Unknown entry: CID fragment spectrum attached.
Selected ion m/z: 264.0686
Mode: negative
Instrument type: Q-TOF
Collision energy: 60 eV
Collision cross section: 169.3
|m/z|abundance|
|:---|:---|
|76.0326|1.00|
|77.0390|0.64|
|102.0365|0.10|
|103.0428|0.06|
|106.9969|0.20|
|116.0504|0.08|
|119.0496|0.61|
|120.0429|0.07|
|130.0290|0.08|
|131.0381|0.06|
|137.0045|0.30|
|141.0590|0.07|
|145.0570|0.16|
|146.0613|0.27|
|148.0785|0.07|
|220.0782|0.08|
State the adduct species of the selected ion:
[M-H]-
What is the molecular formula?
C13H15NO3S
Annotated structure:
O=C(O)c1ccc(C(=O)N2CCCSCC2)cc1
